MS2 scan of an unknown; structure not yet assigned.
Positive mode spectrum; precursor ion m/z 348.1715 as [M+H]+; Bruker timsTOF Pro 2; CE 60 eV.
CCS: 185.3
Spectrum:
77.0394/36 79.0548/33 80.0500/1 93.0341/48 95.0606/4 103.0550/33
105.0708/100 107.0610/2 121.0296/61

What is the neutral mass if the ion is [M+H]+? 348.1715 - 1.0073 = 347.1642 Da.
Candidate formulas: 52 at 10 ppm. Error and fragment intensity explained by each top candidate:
C14H21N9S +0.5 ppm, 100%
C21H21N3O2 +2.4 ppm, 100%
C10H21N9O5 -6.7 ppm, 100%
Fragments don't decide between C21H21N3O2 and C14H21N9S here. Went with C21H21N3O2 (+2.4 ppm, RDBE 13).
Fragments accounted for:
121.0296 C7H5O2+, loss of C14H17N3
105.0708 C8H9+, loss of C13H13N3O2
103.0550 C8H7+, loss of C13H15N3O2
93.0341 C6H5O+, loss of C15H17N3O
77.0394 C6H5+, loss of C15H17N3O2; phenyl
Formula C21H21N3O2 - structure O=C(c1cccc(O)c1)N1CCc2c(ncn2CCc2ccccc2)C1.
